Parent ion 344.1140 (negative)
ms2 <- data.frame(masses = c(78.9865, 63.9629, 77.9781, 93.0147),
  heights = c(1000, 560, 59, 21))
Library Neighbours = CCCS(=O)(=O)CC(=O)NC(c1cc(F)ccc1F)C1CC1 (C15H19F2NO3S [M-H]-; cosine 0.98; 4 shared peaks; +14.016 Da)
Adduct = [M-H]-
Candidate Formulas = C16H21F2NO3S (+0.7 ppm), C14H23F4NS2 (+1.4 ppm), C19H20FNO2S (+4.1 ppm); 67 CHNOPSFCl formulas within 10 ppm
Formula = C16H21F2NO3S
Fragments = 78.9865 CH3O2S-; 77.9781 CH2O2S-; 63.9629 O2S-
Rdbe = 6
Smiles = CCC(NC(=O)CS(=O)(=O)C1CCCC1)c1cc(F)ccc1F
Name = 2-(cyclopentanesulfonyl)-N-[1-(2,5-difluorophenyl)propyl]acetamide
Instrument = Bruker timsTOF Pro 2
Collision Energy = 60 eV
Ccs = 178.3
